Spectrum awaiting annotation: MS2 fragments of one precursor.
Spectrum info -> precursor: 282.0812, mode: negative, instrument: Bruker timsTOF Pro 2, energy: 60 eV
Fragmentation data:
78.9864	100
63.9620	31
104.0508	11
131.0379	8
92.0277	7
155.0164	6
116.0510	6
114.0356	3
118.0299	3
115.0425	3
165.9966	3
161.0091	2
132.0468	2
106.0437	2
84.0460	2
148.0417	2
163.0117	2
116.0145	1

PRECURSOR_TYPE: [M-H]-. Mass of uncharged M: 283.0878. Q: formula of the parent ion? C13H16NO4S-. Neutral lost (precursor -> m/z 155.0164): C6H9NO2. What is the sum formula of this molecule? C13H17NO4S. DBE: 6. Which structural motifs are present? amide, benzene ring. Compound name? N-[(3-methanesulfonylphenyl)methyl]-3-methyloxetane-3-carboxamide. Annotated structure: CC1(C(=O)NCc2cccc(S(C)(=O)=O)c2)COC1.
